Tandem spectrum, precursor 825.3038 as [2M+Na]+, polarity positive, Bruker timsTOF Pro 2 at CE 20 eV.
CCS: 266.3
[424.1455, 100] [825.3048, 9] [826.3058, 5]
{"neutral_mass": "401.1562", "formula": "C18H22F3N3O4"}
